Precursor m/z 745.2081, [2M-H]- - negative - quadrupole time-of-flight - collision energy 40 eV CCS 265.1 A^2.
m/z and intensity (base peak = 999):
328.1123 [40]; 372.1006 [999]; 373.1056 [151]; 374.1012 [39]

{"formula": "C20H20ClNO4", "rdbe": "11"}
